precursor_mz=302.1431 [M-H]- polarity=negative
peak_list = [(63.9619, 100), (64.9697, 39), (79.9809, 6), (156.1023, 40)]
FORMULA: C14H25NO4S
GROUPS: carboxylic acid; sulfonamide; piperidine
SMILES: O=C(O)CCC1CCCN(S(=O)(=O)CCC2CCC2)C1
INSTRUMENT: Orbitrap ID-X
COLLISION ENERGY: 60% (normalized)
